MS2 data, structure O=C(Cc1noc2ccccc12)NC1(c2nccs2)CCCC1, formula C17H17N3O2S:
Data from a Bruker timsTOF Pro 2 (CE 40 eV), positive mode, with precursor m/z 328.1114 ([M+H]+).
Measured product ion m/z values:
152.053 | 100,
86.006 | 15,
160.040 | 7,
124.022 | 5,
132.045 | 5,
150.038 | 2
